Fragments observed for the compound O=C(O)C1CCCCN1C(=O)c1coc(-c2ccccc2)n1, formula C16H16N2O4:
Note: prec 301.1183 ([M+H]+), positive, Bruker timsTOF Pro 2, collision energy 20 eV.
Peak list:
{"x": [84.081,172.040,255.113,283.108,301.118],
 "relInt": [5.9,19.0,100.0,2.7,18.6]}
